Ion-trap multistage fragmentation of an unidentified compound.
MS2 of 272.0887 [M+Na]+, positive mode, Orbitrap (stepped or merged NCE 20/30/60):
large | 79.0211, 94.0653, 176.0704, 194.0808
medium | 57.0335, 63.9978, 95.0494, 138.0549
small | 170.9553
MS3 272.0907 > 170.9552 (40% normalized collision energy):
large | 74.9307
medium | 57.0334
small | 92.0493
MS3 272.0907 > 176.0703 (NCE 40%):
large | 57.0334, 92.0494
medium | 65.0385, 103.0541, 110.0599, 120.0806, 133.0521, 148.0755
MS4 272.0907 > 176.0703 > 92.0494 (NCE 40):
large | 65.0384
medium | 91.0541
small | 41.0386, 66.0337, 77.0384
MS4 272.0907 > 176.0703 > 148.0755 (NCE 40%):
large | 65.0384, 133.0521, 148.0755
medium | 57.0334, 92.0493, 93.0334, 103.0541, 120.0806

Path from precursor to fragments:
C13H15NNaO4+ -(C3H5NaO2)-> C10H10NO2+ -(C4H4O2)-> C6H6N+
C13H15NNaO4+ -(C3H5NaO2)-> C10H10NO2+ -(CO)-> C9H10NO+
{"formula": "C13H15NO4", "name": "1-(2-methoxy-5-methylphenyl)-5-oxopyrrolidine-3-carboxylic acid", "smiles": "COc1ccc(C)cc1N1CC(C(=O)O)CC1=O"}
